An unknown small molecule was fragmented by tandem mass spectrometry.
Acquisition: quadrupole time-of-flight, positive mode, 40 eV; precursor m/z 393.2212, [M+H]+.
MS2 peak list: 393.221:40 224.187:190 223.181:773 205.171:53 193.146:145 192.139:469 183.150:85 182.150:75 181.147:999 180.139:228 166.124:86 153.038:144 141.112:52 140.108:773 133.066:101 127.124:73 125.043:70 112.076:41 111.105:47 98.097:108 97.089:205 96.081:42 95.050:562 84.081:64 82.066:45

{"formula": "C21H32N2O3S", "groups": "amide; secondary amine; benzene ring; piperidine", "smiles": "CNCC1CCCN(C(=O)C2(S(=O)(=O)c3cc(C)ccc3C)CCCC2)C1"}
